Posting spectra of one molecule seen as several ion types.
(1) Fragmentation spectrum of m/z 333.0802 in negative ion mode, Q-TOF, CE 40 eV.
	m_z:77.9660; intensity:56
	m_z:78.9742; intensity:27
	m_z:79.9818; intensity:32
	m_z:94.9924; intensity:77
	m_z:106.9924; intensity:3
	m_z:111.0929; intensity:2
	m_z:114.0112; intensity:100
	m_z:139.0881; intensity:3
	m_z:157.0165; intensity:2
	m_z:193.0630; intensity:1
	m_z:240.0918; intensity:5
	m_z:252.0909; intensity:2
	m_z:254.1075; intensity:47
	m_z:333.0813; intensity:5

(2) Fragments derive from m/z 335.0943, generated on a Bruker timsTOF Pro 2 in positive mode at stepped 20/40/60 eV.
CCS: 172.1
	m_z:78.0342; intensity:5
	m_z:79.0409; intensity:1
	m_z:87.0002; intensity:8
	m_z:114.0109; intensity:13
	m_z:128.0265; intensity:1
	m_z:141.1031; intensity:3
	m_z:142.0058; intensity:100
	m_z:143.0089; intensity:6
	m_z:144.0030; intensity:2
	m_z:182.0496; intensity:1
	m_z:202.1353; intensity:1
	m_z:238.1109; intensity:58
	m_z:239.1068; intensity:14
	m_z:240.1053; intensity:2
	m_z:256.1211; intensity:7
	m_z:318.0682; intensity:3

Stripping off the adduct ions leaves 334.0875 from 333.0802 as [M-H]-; 334.0870 from 335.0943 as [M+H]+.
Based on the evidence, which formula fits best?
C12H19ClN4O3S
Key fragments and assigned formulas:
from the [M+H]+ precursor, 256.1211 C12H19ClN3O+; 238.1109 C12H17ClN3+; 142.0058 C6H5ClNO+; 114.0109 C5H5ClN+; 78.0342 C5H4N+
Give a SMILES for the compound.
Cn1cc(Cl)cc1C(=O)N1CCCCC1CNS(N)(=O)=O
